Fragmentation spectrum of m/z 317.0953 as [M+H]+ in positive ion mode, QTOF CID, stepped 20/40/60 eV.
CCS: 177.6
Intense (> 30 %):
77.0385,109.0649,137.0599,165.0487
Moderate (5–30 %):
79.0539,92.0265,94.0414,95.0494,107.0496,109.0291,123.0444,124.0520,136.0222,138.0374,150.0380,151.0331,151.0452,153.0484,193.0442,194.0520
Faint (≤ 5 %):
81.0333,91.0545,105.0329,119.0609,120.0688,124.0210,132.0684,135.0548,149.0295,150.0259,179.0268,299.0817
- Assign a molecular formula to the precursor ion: C16H17N2O3S+
- m/z 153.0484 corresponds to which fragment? C7H9N2S+
- Proposed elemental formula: C16H16N2O3S
- Structure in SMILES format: COc1ccc(OCC(=O)Nc2sc(C)c(C)c2C#N)cc1
